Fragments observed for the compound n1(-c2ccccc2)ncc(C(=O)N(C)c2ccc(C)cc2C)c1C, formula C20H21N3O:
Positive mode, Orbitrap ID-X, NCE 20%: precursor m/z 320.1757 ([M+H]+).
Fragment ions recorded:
320.1753: 100 "C20H22N3O+" / 185.0709: 13 "C11H9N2O+" / 162.0912: 18 "C10H12NO+"
